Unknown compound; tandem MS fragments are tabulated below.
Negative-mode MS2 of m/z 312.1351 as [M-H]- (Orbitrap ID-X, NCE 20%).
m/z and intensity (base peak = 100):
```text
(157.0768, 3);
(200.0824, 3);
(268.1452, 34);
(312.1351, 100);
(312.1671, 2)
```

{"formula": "C17H19N3O3", "smiles": "O=C(O)C1CCCN(C(=O)c2cnn(Cc3ccccc3)c2)C1"}
